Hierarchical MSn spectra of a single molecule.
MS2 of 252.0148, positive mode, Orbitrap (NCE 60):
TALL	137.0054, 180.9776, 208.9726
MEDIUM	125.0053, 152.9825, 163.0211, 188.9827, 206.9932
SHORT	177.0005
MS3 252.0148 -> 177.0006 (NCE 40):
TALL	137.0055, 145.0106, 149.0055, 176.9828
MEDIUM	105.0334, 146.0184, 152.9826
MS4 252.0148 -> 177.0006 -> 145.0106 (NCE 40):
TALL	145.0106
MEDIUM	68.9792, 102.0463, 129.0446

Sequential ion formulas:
C11H10NO2S2+ -(C2H5NS)-> C9H5O2S+ -(O2)-> C9H5S+
Question: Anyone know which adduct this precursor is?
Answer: [M+H]+
Question: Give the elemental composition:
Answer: C11H9NO2S2
Question: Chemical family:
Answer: 1-benzothiophenes
Question: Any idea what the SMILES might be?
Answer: c1cc2sc3c(c2cc1O)SCCNC3=O
Question: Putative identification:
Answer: kb NB 142-70
